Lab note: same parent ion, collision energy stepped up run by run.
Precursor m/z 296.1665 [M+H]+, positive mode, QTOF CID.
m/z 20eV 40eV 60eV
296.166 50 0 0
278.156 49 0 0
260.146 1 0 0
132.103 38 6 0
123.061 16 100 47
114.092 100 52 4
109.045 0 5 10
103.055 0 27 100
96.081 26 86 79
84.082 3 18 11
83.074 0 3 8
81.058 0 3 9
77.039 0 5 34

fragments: 278.156 C16H21FNO2+, 132.103 C6H14NO2+, 123.061 C8H8F+, 114.092 C6H12NO+, 96.081 C6H10N+, 84.082 C5H10N+
formula: C16H22FNO3
smiles: CC(CC(=O)N1CCCC(O)(CO)C1)c1ccc(F)cc1
